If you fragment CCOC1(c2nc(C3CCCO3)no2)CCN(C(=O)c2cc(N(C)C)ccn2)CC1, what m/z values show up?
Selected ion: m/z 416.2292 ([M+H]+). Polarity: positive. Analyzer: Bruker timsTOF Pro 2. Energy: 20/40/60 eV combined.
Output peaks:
strong, 30-100%: 83.0497 [C5H7O+], 121.0764 [C7H9N2+], 416.2300 [C21H30N5O4+]
medium, 5-30%: 111.0810 [C7H11O+], 149.0714 [C8H9N2O+], 178.0978 [C9H12N3O+], 276.1711 [C15H22N3O2+], 300.1459 [C15H18N5O2+], 346.1877 [C17H24N5O3+]
weak, 0-5%: 106.0531 [C6H6N2+], 139.0870 [C7H11N2O+], 230.1292 [C13H16N3O+], 272.1509 [C14H18N5O+]
Collision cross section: 197.6
